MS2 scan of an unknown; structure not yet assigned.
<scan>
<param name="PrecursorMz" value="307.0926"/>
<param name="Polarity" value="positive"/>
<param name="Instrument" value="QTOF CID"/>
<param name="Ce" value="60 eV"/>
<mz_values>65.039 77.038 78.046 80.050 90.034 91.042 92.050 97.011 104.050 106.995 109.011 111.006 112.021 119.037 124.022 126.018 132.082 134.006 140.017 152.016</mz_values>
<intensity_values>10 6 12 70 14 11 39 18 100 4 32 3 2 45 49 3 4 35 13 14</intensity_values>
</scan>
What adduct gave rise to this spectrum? [M+H]+
What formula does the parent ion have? C12H17F2N2O3S+
Any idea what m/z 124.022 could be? C6H6NS+
Which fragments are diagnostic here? 77.038 = phenyl
Formula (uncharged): C12H16F2N2O3S
Ring/double-bond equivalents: 5
Canonical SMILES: CC(C)(CNc1ccccc1S(=O)(=O)C(F)F)C(N)=O
